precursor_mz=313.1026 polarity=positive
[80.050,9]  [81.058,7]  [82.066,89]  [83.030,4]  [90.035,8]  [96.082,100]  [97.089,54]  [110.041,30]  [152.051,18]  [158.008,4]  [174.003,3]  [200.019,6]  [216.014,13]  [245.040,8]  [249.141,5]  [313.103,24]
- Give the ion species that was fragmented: [M+H]+
- Formula: C14H17FN2O3S
- For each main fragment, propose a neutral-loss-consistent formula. 97.089 C6H11N+; 96.082 C6H10N+; 82.066 C5H8N+
- Output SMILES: CC(=O)Nc1cc(S(=O)(=O)N2CCCC3CC32)ccc1F
- Instrument: Bruker timsTOF Pro 2
- Energy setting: stepped 20/40/60 eV
- CCS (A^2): 164.2
